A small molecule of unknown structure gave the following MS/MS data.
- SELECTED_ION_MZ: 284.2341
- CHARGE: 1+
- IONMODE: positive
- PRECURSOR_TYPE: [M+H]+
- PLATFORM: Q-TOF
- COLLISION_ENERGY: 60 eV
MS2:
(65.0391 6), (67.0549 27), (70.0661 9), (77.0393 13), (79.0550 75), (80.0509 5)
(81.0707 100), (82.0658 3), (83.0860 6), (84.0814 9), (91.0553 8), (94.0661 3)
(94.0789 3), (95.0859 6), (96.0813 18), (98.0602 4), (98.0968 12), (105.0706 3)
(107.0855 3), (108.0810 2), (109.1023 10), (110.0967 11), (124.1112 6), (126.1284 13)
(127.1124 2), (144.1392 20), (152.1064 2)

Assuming [M+H]+, what neutral mass results? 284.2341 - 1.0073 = 283.2268 Da.
Accurate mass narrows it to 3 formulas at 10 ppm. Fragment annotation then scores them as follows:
C15H29N3O2 +3.0 ppm, 94%
C8H26FN9O +8.4 ppm, 31%
C10H27F2N7 -9.8 ppm, 1%
The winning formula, C15H29N3O2, shows a +3.0 ppm deviation and RDBE 3.
Proposed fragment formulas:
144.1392 C8H18NO+, loss of C7H12N2O
126.1284 C8H16N+, loss of C7H14N2O2
96.0813 C6H10N+, loss of C9H20N2O2
81.0707 C6H9+, loss of C9H21N3O2
79.0550 C6H7+, loss of C9H23N3O2
77.0393 C6H5+, loss of C9H25N3O2
67.0549 C5H7+, loss of C10H23N3O2
Identified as N-[3-(aminomethyl)cyclopentyl]-4-(2-hydroxyethyl)azepane-1-carboxamide (C15H29N3O2); SMILES: NCC1CCC(NC(=O)N2CCCC(CCO)CC2)C1
